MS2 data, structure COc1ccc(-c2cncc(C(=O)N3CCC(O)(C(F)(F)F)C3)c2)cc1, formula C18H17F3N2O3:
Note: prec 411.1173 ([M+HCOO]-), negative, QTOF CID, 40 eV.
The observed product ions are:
m/z            интенсивность
=============================
82.030         11
110.025        12
184.077        60
184.082        9
267.077        19
277.095        10
277.099        10
295.108        100
295.116        29
296.106        13
